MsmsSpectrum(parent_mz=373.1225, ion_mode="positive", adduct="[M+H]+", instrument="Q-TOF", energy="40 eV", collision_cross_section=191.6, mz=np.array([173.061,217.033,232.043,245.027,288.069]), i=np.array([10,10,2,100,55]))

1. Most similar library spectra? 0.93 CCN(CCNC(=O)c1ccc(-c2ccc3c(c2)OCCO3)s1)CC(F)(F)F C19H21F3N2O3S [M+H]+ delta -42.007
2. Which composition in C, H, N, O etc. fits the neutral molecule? C19H20N2O4S
3. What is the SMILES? CC1(C)C(=O)NCCN1C(=O)c1ccc(-c2ccc3c(c2)OCCO3)s1
4. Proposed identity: 4-[5-(2,3-dihydro-1,4-benzodioxin-6-yl)thiophene-2-carbonyl]-3,3-dimethylpiperazin-2-one
